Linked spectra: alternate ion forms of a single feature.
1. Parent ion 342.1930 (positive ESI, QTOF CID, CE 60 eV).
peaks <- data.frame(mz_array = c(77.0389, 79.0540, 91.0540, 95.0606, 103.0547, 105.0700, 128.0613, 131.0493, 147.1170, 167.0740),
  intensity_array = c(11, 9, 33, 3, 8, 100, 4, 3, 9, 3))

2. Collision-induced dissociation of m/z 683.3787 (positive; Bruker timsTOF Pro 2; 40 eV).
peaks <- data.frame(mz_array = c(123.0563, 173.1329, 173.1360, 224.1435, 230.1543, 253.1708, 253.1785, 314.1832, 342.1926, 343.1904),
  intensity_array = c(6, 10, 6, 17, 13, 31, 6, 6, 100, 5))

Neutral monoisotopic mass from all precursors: 341.1857 from 342.1930 as [M+H]+; 341.1857 from 683.3787 as [2M+H]+.
Formula: C18H23N5O2
Fragments: from the [2M+H]+ precursor, 342.1926 C18H24N5O2+; 230.1543 C15H20NO+
Smiles: CC(C)Cc1ccc(CC(=O)N2CC(n3cc(C(N)=O)nn3)C2)cc1
